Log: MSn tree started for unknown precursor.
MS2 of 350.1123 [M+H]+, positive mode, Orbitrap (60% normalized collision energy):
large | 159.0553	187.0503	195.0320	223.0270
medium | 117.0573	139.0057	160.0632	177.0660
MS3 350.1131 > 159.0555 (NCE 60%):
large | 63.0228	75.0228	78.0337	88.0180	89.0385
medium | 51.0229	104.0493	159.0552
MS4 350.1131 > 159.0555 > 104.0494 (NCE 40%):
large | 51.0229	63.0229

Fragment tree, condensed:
C14H17ClN7O2+ -(C5H10ClN5O)-> C9H7N2O+ -(C2HNO)-> C7H6N+
From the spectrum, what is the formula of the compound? C14H16ClN7O2
Output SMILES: CN(C)c1n[nH]c(NC(=O)c2ccc(Cl)c(N3CCNC3=O)c2)n1
